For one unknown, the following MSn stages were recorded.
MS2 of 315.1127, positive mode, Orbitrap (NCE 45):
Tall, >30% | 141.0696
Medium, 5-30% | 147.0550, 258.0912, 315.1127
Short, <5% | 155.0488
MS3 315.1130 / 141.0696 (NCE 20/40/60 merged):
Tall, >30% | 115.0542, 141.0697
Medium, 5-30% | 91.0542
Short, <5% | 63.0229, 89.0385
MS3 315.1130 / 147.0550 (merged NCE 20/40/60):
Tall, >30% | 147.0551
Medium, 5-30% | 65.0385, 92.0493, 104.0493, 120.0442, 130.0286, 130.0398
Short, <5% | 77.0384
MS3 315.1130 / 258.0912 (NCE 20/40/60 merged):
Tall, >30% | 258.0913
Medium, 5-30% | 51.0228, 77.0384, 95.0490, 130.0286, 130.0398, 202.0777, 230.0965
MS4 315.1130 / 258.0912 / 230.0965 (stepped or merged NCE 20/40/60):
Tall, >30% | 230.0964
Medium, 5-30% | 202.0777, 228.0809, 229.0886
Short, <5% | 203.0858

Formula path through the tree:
C20H15N2O2+, minus C9H6N2O2 gives C11H9+
C20H15N2O2+, minus C12H8O gives C8H7N2O+
C20H15N2O2+, minus C2H3NO gives C18H12NO+, minus CO gives C17H12N+
Adduct: [M+H]+
Formula: C20H14N2O2
Smiles: O=C(Cn1cnc2ccccc2c1=O)c1ccc2ccccc2c1
